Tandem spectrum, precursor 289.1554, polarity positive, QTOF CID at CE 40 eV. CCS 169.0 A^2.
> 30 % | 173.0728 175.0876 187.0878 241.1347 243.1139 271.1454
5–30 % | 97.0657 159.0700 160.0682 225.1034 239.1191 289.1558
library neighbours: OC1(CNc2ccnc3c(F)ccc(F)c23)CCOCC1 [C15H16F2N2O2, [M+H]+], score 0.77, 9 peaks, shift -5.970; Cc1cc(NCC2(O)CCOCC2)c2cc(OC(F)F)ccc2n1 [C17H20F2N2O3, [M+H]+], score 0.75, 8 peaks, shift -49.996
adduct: [M+H]+
neutral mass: 288.1474
formula: C16H20N2O3
fragments: 271.1454 C16H19N2O2+; 243.1139 C14H15N2O2+; 241.1347 C15H17N2O+; 187.0878 C11H11N2O+; 175.0876 C10H11N2O+
smiles: COc1ccc2nccc(NCC3(O)CCOCC3)c2c1
